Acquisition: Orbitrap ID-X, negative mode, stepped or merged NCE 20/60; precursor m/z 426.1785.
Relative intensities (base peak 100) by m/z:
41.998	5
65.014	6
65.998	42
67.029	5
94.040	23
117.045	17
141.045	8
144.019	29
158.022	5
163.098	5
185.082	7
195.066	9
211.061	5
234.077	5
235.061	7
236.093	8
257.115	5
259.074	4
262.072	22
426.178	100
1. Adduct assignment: [M-H]-
2. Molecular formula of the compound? C22H21N9O
3. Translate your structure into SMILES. c1ccccc1Nc1cc(-n2cnc(C(=O)N3CCN(c4ncccn4)CC3)c2)ncn1
4. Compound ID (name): N-PHENYL-6-{4-[4-(PYRIMIDIN-2-YL)PIPERAZINE-1-CARBONYL]-1H-IMIDAZOL-1-YL}PYRIMIDIN-4-AMINE
